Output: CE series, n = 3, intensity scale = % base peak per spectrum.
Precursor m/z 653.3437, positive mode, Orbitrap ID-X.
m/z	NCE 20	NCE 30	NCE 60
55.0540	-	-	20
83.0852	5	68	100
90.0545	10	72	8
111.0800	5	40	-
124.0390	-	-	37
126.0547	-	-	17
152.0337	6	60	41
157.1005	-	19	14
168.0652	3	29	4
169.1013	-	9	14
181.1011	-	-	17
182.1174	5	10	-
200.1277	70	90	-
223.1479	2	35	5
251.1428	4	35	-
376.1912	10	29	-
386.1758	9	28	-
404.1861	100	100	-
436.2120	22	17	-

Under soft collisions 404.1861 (C25H26NO4+) leads; under hard collisions 83.0852 (C6H11+) leads.
- Determine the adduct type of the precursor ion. [M+H]+
- Assigned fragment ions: 436.2120 C26H30NO5+; 404.1861 C25H26NO4+; 386.1758 C25H24NO3+; 376.1912 C24H26NO3+; 200.1277 C10H18NO3+; 182.1174 C10H16NO2+; 168.0652 C8H10NO3+; 126.0547 C6H8NO2+
- Deduce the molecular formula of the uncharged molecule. C36H48N2O9
- Proposed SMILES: OC1C(C)=CCCC2=C(O)C(=O)C=C(NC(=O)CC(OC)C=CC=CC=CCC(OC(=O)C(C)NC(=O)C3CCCCC3)C1C)C2=O
- What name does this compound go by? Hydroxymycotrienin A
